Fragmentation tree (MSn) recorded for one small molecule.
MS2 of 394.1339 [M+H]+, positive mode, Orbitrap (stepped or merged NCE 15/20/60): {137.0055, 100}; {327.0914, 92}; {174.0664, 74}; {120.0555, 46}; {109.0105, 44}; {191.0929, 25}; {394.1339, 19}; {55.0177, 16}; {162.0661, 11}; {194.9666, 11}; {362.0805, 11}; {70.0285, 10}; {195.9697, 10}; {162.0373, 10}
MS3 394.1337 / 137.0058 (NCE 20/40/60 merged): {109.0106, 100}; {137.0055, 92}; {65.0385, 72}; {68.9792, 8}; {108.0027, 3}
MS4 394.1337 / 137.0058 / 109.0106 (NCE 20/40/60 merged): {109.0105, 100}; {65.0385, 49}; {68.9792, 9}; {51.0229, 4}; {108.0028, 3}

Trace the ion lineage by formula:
C20H20N5O2S+, minus C13H15N5O gives C7H5OS+, minus CO gives C6H5S+
- Predicted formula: C20H19N5O2S
- Translate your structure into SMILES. n1ccccc1-c1noc(CCNC(=O)CC(c2ccsc2)n2cccc2)n1
